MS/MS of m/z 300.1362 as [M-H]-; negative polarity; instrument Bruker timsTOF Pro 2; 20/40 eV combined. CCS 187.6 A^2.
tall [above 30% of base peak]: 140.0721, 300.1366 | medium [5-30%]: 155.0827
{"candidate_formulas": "C16H19N3O3 (+2.8 ppm), C15H24ClNO3 (-3.3 ppm), C14H21F2N3S (+3.5 ppm); 29 CHNOPSFCl formulas within 10 ppm", "formula": "C16H19N3O3", "smiles": "C1CCN(Cc2nc(-c3ccc(C)cc3)no2)CC1C(=O)O"}
